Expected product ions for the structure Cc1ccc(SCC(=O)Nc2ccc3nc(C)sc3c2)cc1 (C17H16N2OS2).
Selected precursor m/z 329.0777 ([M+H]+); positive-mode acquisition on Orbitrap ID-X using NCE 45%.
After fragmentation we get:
mass	height
205.0430	100
164.0403	7
163.0450	6
329.0779	5
177.0482	2
